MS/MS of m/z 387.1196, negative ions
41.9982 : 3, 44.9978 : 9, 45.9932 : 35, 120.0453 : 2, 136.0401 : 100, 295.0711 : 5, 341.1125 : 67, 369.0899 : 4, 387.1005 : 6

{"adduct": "[M+HCOO]-", "formula": "C18H18N2O5", "diagnostic_ions": "41.9982 = cyanate", "groups": "ester, amide, nitro, benzene ring", "smiles": "CCOC(=O)C(Cc1ccc([N+](=O)[O-])cc1)NC(=O)c1ccccc1", "instrument": "Orbitrap ID-X, MSn scans merged into one pseudo-MS2", "collision_energy": "stepped or merged NCE 15/20/40/60"}
